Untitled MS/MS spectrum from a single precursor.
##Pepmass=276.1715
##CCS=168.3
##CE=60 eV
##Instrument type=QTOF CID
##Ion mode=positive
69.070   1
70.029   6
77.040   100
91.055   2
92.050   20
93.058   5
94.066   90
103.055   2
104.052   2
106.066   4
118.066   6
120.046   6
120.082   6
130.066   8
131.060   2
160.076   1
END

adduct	[M+H]+
neutral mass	275.1634
precursor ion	C15H22N3O2+
fragments	94.066 C6H8N+; 92.050 C6H6N+; 77.040 C6H5+
diagnostic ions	77.040 = phenyl
formula	C15H21N3O2
rdbe	7
groups	amide; urea; benzene ring
smiles	NC(=O)NCCC(=O)N(CC1CCC1)c1ccccc1
